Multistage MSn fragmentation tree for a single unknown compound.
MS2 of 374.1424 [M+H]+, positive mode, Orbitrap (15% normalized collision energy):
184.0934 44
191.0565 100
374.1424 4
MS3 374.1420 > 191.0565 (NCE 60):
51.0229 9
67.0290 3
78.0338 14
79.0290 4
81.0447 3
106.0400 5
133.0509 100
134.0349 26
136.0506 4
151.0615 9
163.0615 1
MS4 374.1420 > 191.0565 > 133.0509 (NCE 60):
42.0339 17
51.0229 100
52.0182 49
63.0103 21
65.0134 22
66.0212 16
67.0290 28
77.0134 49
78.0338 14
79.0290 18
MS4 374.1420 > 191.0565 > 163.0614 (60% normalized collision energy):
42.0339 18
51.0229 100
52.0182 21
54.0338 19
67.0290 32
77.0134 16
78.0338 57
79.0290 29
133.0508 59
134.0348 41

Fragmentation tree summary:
C18H18F2N5O2+ -(C10H11F2N)-> C8H7N4O2+ -(C2H2O2)-> C6H5N4+
C18H18F2N5O2+ -(C10H11F2N)-> C8H7N4O2+ -(CO)-> C7H7N4O+
{"formula": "C18H17F2N5O2", "smiles": "Cn1ncc2c(=O)n(CC(=O)N3CCC(c4c(F)cccc4F)C3)cnc21"}
